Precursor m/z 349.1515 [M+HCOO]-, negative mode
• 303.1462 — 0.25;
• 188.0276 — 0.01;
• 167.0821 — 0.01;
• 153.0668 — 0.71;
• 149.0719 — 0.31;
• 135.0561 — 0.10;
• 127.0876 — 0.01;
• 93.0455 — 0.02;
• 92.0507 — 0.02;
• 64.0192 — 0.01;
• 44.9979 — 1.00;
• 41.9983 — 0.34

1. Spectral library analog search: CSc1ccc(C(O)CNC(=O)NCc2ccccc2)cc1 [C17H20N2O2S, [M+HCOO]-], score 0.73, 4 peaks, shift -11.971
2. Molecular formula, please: C15H20N4O3
3. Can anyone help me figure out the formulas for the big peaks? 153.0668 C7H9N2O2-, 149.0719 C8H9N2O-, 41.9983 CNO-
4. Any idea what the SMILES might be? NC(=O)C1CCCCN1C(=O)Cn1cnc2c(c1=O)CCC2
5. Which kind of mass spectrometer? Orbitrap ID-X, MSn scans merged into one pseudo-MS2
6. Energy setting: NCE 15/20/40/60 merged
